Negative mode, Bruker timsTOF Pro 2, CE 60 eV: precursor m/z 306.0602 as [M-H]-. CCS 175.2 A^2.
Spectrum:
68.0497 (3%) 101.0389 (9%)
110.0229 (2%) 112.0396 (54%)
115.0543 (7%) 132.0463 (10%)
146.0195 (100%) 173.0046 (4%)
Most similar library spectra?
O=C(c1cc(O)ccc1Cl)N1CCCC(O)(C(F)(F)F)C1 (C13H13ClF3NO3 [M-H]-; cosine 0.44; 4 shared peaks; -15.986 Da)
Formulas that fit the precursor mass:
C11H13N7S2 (+0.3 ppm), C15H14FNO3S (-1.2 ppm), C10H15ClFN5OS (+1.6 ppm), C15H17NO2S2 (-8.4 ppm), C13H11F2N5S (-9.3 ppm); 59 CHNOPSFCl formulas within 10 ppm
Determine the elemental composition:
C15H14FNO3S
Deduce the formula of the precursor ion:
C15H13FNO3S-
Peak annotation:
146.0195 C9H6S-; 132.0463 C5H7FNO2-; 112.0396 C5H6NO2-
Which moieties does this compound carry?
carboxylic acid; amide; benzene ring; pyrrolidine; thiophene
Annotated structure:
O=C(Cc1csc2ccccc12)N1CCC(F)(C(=O)O)C1
